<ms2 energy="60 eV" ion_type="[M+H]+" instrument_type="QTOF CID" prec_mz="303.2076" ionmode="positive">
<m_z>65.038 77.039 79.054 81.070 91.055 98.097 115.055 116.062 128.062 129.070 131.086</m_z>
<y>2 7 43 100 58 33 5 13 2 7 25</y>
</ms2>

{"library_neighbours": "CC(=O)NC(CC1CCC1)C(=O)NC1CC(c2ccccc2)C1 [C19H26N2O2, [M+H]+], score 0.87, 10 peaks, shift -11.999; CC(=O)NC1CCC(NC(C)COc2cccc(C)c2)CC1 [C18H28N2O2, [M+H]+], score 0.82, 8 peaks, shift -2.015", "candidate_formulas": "C18H26N2O2 (+3.0 ppm), C17H31ClO2 (-3.1 ppm), C13H26F4N2O (+7.3 ppm), C15H30N2O2S (-8.2 ppm), C15H27F5 (-9.8 ppm); 12 CHNOPSFCl formulas within 10 ppm", "formula": "C18H26N2O2", "precursor_ion": "C18H27N2O2+", "fragments": "91.055 C7H7+; 81.070 C6H9+; 79.054 C6H7+", "diagnostic_ions": "91.055 = benzyl/tropylium, 77.039 = phenyl", "smiles": "COC1CCCCC1NC(=O)NC1Cc2ccccc2C1C"}
